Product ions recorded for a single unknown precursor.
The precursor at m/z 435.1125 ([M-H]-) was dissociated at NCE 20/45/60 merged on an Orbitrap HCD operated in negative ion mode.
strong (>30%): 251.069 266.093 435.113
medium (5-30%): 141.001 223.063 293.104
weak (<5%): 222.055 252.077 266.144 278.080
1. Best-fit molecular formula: C22H20N4O4S
2. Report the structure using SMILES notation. COc1ccc(-c2cc3nc4c(c(=O)n3[nH]2)CN(S(=O)(=O)c2ccccc2)CC4)cc1
3. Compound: 2-(4-methoxyphenyl)-7-(phenylsulfonyl)-5,6,7,8-tetrahydropyrazolo[1,5-a]pyrido[4,3-d]pyrimidin-9(1H)-one
